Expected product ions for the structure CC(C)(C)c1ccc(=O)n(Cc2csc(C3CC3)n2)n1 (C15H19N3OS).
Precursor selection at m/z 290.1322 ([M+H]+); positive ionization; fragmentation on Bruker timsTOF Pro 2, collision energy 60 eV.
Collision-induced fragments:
strong (>30%): 70.995
medium (5-30%): 138.038 [C7H8NS+] 68.050
weak (<5%): 137.030 [C7H7NS+] 123.014 [C6H5NS+]
